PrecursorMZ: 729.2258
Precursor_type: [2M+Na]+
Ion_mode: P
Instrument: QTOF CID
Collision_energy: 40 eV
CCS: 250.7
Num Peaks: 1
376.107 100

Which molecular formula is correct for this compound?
C19H16FN3O3
